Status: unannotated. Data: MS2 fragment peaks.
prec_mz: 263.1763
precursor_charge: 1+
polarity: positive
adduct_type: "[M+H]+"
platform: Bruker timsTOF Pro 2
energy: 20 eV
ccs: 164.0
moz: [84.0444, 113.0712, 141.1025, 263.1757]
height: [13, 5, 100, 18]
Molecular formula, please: C15H22N2O2. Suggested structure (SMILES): Cc1cccc(C)c1OCC(C)NC(=O)N1CCC1.
